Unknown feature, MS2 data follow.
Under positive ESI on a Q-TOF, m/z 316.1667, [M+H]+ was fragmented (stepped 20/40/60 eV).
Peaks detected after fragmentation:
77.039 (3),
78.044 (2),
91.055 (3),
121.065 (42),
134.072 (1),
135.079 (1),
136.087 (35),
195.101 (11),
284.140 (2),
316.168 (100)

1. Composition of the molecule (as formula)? C17H21N3O3
2. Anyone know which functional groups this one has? ester; methoxy; benzene ring
3. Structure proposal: COC(=O)C1CCc2nnc(CCc3ccc(OC)cc3)n2C1
